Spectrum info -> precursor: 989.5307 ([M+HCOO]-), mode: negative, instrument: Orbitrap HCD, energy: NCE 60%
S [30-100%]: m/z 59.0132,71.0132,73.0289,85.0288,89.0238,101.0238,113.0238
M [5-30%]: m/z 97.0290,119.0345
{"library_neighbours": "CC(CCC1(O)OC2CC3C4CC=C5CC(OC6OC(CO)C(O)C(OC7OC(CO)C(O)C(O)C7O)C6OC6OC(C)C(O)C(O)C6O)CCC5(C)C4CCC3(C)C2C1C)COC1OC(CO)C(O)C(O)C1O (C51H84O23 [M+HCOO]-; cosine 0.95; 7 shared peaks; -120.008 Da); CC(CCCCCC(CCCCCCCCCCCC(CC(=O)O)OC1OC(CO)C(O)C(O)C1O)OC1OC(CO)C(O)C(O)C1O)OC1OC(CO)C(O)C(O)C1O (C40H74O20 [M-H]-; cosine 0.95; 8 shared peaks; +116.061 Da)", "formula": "C48H80O18", "precursor_ion": "C49H81O20-", "fragments": "113.0238 C5H5O3-, 101.0238 C4H5O3-, 97.0290 C5H5O2-, 89.0238 C3H5O3-, 85.0288 C4H5O2-, 73.0289 C3H5O2-, 71.0132 C3H3O2-, 59.0132 C2H3O2-", "diagnostic_ions": "113.0238 = hexuronic-acid or hexose ring fragment; 59.0132 = acetate or sugar cross-ring ion", "name": "Nepasaikosaponin k", "smiles": "CC1(C)CCC2(CO)C(O)CC3(C)C(=CCC4C5(C)CCC(OC6OC(COC7OC(CO)C(O)C(O)C7O)C(OC7OC(C)C(O)C(O)C7O)C(O)C6O)C(C)(CO)C5CCC43C)C2C1"}
